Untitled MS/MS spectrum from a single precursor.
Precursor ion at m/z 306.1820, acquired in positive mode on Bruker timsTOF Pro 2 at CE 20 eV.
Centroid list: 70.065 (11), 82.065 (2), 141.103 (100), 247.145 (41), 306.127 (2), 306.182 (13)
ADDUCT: [M+H]+
PRECURSOR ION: C16H24N3O3+
FORMULA: C16H23N3O3
RDBE: 7
SMILES: CNC(=O)C1CCCN1CC(=O)Nc1cc(C)ccc1OC
